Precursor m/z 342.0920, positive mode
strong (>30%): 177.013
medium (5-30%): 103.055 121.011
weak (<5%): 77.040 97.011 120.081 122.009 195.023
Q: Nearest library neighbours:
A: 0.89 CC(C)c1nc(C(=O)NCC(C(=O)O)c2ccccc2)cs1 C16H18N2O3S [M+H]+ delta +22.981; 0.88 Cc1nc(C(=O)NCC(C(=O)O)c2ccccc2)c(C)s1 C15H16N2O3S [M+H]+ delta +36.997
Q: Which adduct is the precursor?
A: [M+H]+
Q: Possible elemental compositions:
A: C11H21Cl2N5OS (+1.0 ppm), C11H20ClF4NO2S (+2.3 ppm), C17H15N3O3S (+3.8 ppm), C14H17ClFN5S (-8.8 ppm), C8H16ClF4N5O3 (-9.0 ppm); 82 CHNOPSFCl formulas within 10 ppm
Q: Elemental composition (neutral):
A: C17H15N3O3S
Q: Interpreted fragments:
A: 177.013 C8H5N2OS+; 103.055 C8H7+
Q: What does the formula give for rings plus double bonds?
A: 12
Q: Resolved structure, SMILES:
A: O=C(NCC(C(=O)O)c1ccccc1)c1cc(-c2cccs2)[nH]n1
Q: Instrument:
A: Bruker timsTOF Pro 2
Q: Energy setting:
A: 40 eV
